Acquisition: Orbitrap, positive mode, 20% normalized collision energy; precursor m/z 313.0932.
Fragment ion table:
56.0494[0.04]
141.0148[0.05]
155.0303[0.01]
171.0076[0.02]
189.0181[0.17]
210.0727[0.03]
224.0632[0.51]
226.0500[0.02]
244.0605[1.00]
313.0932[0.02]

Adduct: [M+H]+
Formula: C13H14F2N4OS
Fragments: 244.0605 C11H12F2NOS+; 224.0632 C10H8F2N3O+; 141.0148 C7H3F2O+
Smiles: CC(C(N)=S)C(O)(Cn1cncn1)c1cc(F)ccc1F
